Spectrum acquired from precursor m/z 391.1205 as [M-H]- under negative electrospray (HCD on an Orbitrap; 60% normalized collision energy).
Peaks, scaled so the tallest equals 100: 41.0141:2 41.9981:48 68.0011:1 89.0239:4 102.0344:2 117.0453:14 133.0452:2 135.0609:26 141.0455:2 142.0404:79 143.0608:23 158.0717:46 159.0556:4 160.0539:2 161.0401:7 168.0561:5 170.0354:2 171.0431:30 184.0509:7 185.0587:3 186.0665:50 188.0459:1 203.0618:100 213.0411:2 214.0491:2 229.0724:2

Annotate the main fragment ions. 186.0665 C10H8N3O-, 184.0509 C10H6N3O-, 168.0561 C10H6N3-, 158.0717 C9H8N3-, 143.0608 C9H7N2-, 135.0609 C9H8F-, 117.0453 C7H5N2-, 41.9981 CNO-. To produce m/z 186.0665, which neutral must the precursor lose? C11H8FNO2. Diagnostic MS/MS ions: 41.9981 = cyanate. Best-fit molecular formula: C21H17FN4O3. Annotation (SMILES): CC1(c2cccc(-c3noc(C4CC4c4ccc(F)cc4)n3)c2)NC(=O)NC1=O. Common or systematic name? 5-(3-{5-[2-(4-fluorophenyl)cyclopropyl]-1,2,4-oxadiazol-3-yl}phenyl)-5-methylimidazolidine-2,4-dione.
